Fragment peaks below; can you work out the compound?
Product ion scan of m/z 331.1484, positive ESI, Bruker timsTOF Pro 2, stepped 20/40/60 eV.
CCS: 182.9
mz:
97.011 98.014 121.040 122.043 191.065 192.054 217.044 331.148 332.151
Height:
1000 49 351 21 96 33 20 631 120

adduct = [M+H]+
neutral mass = 330.1402
formula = C18H22N2O2S
groups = amide, pyridine, thiophene
name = 2-(propan-2-yl)-N-(pyridin-3-yl)-N-[(thiophen-3-yl)methyl]oxolane-3-carboxamide
smiles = CC(C)C1OCCC1C(=O)N(Cc1ccsc1)c1cccnc1
